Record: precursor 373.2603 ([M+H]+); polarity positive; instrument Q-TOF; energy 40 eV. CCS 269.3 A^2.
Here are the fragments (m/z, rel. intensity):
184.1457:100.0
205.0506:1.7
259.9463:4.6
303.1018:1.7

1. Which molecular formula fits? C21H32N4O2
2. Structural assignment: CC(C)(C)c1ccc(CNC(=O)N2CCN(CC(=O)NC3CC3)CC2)cc1
